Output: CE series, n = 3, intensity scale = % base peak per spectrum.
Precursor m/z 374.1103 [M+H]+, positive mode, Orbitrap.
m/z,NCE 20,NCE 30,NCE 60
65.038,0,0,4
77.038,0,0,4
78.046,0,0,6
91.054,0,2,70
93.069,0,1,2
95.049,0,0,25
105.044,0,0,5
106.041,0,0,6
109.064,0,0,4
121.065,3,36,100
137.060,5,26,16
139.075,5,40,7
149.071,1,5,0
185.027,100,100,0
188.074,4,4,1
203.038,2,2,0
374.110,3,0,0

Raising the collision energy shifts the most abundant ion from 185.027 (C8H9O3S+) to 121.065 (C8H9O+).
1. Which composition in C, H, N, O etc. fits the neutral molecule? C16H23NO5S2
2. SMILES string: COc1ccc(S(=O)(=O)N2CCCC3(CCS(=O)(=O)C3)C2)c(C)c1
